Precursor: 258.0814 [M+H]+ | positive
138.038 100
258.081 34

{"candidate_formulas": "C7H14F2N3O3P (+0.2 ppm), C8H14ClF2N3O2 (-0.5 ppm), C12H11N5S (+2.4 ppm), C14H9F2N3 (-9.1 ppm); 23 CHNOPSFCl formulas within 10 ppm", "formula": "C12H11N5S", "fragments": "138.038 C7H8NS+", "smiles": "C(#N)c1cncnc1NCc1csc(C2CC2)n1", "instrument": "Bruker timsTOF Pro 2", "collision_energy": "20 eV", "ccs": "161.9"}
